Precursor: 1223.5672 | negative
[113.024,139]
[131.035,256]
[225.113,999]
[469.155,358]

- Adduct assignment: [M-H]-
- Composition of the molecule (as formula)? C57H92O28
- Molecular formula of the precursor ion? C57H91O28-
- Major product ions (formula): 469.155 C18H29O14-; 131.035 C5H7O4-; 113.024 C5H5O3-
- Biosynthetic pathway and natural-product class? Terpenoids / Triterpenoids
- Please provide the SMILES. CC1OC(OC2C(OC(=O)C34CCC(C)(C)CC3C3=CCC5C6(C)CC(O)C(OC7OC(CO)C(O)C(O)C7O)C(C)(CO)C6C(O)CC5(C)C3(C)CC4O)OCC(O)C2O)C(O)C(O)C1OC1OCC(O)C(OC2OCC(O)(CO)C2O)C1O
- Structure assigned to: Butyroside B
- Known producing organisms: Diploknema butyracea
- Which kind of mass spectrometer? Orbitrap ID-X
- Which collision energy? 30% (normalized)
